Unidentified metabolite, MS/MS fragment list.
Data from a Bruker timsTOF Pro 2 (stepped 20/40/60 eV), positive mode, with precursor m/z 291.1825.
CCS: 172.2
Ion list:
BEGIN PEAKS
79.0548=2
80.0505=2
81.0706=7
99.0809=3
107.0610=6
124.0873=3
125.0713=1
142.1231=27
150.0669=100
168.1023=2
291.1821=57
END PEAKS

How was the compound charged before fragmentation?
[M+H]+
What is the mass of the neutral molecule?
290.1743
To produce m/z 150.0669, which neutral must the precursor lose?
C8H15NO
Elemental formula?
C15H22N4O2
Which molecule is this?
N-(5,6-dimethylpyridazin-3-yl)-6-oxa-9-azaspiro[4.5]decane-9-carboxamide
Annotated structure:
Cc1cc(NC(=O)N2CCOC3(CCCC3)C2)nnc1C
